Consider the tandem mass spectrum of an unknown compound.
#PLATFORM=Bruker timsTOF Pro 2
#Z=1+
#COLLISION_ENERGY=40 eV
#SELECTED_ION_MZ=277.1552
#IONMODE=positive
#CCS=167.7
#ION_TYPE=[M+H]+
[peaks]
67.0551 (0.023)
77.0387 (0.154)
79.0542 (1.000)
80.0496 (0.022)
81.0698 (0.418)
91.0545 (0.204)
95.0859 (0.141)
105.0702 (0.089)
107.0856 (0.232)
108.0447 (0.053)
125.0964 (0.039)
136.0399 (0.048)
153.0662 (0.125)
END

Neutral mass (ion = [M+H]+): 277.1552 - 1.0073 = 276.1479 Da.
13 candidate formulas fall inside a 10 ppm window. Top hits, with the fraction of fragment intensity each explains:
C8H20N8OS -0.6 ppm, 94%
C15H20N2O3 +1.9 ppm, 99%
C9H21N6O2P +5.7 ppm, 97%
C13H17FN6 -7.1 ppm, 89%
C8H17FN8O2 +7.5 ppm, 97%
Parsimony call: C15H20N2O3 (+1.9 ppm, RDBE 7) beats C9H21N6O2P, which covers the fragments equally but needs more heteroatom kinds.
Product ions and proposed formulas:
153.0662 C7H9N2O2+, loss of C8H12O
108.0447 C6H6NO+, loss of C9H15NO2
107.0856 C8H11+, loss of C7H10N2O3
105.0702 C8H9+, loss of C7H12N2O3
95.0859 C7H11+, loss of C8H10N2O3
91.0545 C7H7+, loss of C8H14N2O3
81.0698 C6H9+, loss of C9H12N2O3
79.0542 C6H7+, loss of C9H14N2O3
77.0387 C6H5+, loss of C9H16N2O3
Top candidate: 3-cyclopropyl-N-{1-oxaspiro[4.4]nonan-4-yl}-1,2-oxazole-5-carboxamide, C15H20N2O3, SMILES C1COC2(CCCC2)C1NC(=O)c1cc(C2CC2)no1
